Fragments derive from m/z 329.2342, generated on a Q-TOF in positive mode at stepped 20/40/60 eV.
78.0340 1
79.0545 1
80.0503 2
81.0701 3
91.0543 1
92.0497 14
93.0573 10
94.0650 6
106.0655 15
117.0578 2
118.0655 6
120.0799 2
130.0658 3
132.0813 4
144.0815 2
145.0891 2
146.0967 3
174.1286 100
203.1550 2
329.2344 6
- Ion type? [M+H]+
- Candidate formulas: C19H28N4O (+1.9 ppm), C13H30F2N4O3 (-5.1 ppm), C14H28F4N4 (+5.8 ppm), C18H32O5 (+5.9 ppm), C16H32N4OS (-8.4 ppm); 13 CHNOPSFCl formulas within 10 ppm
- What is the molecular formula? C19H28N4O
- Elemental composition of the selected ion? C19H29N4O+
- Fragment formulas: 174.1286 C12H16N+; 106.0655 C7H8N+; 94.0650 C6H8N+; 93.0573 C6H7N+; 92.0497 C6H6N+
- Which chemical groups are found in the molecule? secondary amine, pyridine
- Proposed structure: CC(C)Cc1noc(CNC(c2cccnc2)C2CCCCC2)n1
